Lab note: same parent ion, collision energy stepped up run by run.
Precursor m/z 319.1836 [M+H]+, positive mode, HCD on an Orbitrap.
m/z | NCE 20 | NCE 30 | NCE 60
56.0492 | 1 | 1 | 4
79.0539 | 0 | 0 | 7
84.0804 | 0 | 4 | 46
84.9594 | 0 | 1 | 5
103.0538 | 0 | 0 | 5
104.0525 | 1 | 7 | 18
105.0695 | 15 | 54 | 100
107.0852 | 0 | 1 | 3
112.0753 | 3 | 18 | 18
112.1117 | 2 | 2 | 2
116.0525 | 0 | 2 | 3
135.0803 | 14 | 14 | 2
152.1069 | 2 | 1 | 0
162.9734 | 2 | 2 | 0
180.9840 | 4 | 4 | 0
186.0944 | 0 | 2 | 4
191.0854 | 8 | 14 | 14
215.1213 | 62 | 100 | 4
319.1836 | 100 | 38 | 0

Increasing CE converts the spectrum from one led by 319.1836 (C18H27N2OS+) to one led by 105.0695 (C8H9+).
{"formula": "C18H26N2OS", "smiles": "CC(c1ccccc1)N1CCCC(C(=O)N2CCSCC2)C1"}
